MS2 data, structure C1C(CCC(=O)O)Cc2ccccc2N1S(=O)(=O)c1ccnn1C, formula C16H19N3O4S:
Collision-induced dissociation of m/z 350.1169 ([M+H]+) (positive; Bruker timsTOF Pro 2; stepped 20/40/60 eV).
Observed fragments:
# M/Z	Height
205.110	100
144.081	64
350.117	20
132.081	17
143.074	16
186.096	14
130.066	14
83.060	10
224.118	9
286.155	8
147.023	7
332.106	7
159.102	7
204.102	6
118.066	6
142.066	4
115.055	3
268.144	3
116.062	3
117.057	3
